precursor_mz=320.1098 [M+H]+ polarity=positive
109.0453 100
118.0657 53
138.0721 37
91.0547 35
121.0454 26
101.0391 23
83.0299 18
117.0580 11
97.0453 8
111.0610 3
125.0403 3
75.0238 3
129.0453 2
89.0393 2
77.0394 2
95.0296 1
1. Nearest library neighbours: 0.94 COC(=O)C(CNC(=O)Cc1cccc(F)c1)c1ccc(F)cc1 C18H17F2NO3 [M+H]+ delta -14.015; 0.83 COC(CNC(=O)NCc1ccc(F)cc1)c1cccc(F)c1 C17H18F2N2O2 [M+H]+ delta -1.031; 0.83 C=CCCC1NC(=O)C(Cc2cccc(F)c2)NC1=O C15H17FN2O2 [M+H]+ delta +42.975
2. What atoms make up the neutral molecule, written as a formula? C17H15F2NO3
3. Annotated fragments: 121.0454 C8H6F+; 109.0453 C7H6F+; 91.0547 C7H7+
4. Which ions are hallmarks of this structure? 109.0453 = fluorobenzyl, 91.0547 = benzyl/tropylium
5. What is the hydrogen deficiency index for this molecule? 10
6. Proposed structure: O=C(Cc1cccc(F)c1)NC(Cc1ccc(F)cc1)C(=O)O
7. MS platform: Bruker timsTOF Pro 2
8. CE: 60 eV
9. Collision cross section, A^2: 165.9
